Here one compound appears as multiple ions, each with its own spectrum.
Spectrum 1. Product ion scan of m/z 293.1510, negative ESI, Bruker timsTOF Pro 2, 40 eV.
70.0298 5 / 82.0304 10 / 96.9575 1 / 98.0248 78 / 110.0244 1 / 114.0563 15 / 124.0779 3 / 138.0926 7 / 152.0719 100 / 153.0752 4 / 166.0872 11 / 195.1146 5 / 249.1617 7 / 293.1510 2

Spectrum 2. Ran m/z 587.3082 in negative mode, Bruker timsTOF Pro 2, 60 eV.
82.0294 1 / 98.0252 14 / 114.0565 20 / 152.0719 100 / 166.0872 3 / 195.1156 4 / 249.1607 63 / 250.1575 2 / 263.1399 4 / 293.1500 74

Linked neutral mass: 294.1583 from 293.1510 as [M-H]-, 294.1577 from 587.3082 as [2M-H]-
Neutral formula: C15H22N2O4
MS2 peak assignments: from the [M-H]- precursor, 166.0872 C9H12NO2-; 152.0719 C8H10NO2-; 114.0563 C5H8NO2-; 98.0248 C4H4NO2-; 82.0304 C4H4NO-
Molecular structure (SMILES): O=C(O)C1CCN(C(=O)C2CC(=O)N(C3CCCC3)C2)C1
Chemical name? 1-(1-cyclopentyl-5-oxopyrrolidine-3-carbonyl)pyrrolidine-3-carboxylic acid
